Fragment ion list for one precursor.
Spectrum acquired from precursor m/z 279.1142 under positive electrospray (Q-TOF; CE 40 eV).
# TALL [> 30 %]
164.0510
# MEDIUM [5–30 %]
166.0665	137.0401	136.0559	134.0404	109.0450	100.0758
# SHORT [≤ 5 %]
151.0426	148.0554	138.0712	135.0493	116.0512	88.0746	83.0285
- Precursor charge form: [M+H-CH3OH]+
- Give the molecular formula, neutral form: C15H19FN2O4
- Structure, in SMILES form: COC(=O)c1cc(F)c(C)c(NCC(=O)N2CCOCC2)c1
